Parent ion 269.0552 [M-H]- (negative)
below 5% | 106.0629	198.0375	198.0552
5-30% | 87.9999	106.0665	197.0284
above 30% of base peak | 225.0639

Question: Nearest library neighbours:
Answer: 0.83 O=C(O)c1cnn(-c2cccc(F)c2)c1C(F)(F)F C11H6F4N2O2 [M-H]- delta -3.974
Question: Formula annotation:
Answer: C12H9F3N2O2
Question: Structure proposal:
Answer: c1(-n2ncc(C(=O)O)c2C(F)(F)F)cccc(C)c1
Question: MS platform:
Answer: Bruker timsTOF Pro 2
Question: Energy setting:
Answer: 20/40/60 eV combined
Question: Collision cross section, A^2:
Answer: 170.8
